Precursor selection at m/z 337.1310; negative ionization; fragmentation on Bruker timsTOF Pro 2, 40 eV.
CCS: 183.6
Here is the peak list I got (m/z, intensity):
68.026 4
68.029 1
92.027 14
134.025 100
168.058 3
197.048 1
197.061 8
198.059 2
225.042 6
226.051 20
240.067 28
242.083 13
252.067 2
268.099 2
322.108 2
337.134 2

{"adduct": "[M-H]-", "formula": "C18H18N4O3", "name": "3-methoxy-N-{3-[2-(1H-1,2,4-triazol-1-yl)ethoxy]phenyl}benzamide", "smiles": "COc1cccc(C(=O)Nc2cccc(OCCn3cncn3)c2)c1"}
